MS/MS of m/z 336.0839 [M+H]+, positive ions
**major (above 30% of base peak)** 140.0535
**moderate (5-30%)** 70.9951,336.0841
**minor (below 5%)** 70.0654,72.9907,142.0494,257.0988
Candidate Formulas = C15H17N3O2S2 (+1.2 ppm), C9H23Cl2N5S2 (-1.7 ppm), C10H12F3N7OS (-3.0 ppm), C11H18Cl2F3N3O (-3.8 ppm), C11H15ClFN5O4 (-9.1 ppm); 86 CHNOPSFCl formulas within 10 ppm
Formula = C15H17N3O2S2
Fragments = 257.0988 C14H15N3S+; 140.0535 C7H10NS+
Name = N-(4-cyanophenyl)-N-{[2-(propan-2-yl)-1,3-thiazol-4-yl]methyl}methanesulfonamide
Smiles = CS(=O)(=O)N(Cc1csc(C(C)C)n1)c1ccc(C#N)cc1
Instrument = Bruker timsTOF Pro 2
Collision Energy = stepped 20/40/60 eV
Ccs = 177.7
